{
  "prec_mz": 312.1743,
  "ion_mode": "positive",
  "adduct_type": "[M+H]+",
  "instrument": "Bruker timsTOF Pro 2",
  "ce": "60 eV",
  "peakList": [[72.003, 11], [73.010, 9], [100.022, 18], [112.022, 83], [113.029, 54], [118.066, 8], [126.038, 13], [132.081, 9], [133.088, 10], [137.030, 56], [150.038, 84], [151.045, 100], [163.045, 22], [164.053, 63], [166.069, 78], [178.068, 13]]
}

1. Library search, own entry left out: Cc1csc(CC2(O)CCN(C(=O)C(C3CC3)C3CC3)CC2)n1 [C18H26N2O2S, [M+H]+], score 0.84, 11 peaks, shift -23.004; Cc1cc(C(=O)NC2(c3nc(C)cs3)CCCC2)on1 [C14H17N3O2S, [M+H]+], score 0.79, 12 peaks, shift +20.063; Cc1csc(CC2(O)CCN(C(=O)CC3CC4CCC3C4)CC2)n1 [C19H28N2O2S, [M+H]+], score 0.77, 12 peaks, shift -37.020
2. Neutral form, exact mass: 311.1667
3. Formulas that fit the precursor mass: C15H22F5N (-0.7 ppm), C15H25N3O2S (+0.9 ppm), C20H22FNO (-4.9 ppm); 25 CHNOPSFCl formulas within 10 ppm
4. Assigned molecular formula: C15H25N3O2S
5. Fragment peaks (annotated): 166.069 C9H12NS+; 164.053 C9H10NS+; 151.045 C8H9NS+; 150.038 C8H8NS+; 112.022 C5H6NS+
6. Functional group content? alcohol, urea, piperidine, thiazole
7. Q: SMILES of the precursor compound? Cc1csc(CC2(O)CCN(C(=O)N(C)C(C)C)CC2)n1
